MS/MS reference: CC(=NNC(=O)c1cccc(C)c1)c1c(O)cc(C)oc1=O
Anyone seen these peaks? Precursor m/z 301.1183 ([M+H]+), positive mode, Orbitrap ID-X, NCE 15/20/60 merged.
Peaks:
91.0538 30 C7H7+
109.0644 23
119.0489 100 C8H7O+
217.0973 5
301.1186 13 C16H17N2O4+
